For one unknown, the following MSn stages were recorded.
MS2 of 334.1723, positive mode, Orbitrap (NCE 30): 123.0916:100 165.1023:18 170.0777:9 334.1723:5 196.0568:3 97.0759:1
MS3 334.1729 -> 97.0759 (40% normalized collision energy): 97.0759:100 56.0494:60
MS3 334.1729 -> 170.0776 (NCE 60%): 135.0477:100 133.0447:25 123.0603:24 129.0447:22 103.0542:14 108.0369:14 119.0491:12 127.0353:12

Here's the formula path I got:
C18H22F2N3O+ -(C13H13F2NO)-> C5H9N2+
C18H22F2N3O+ -(C9H12N2O)-> C9H10F2N+
1. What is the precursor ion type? [M+H]+
2. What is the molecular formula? C18H21F2N3O
3. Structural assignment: Cc1n[nH]c(C)c1C(C)CC(=O)N1CCc2c(F)ccc(F)c2C1
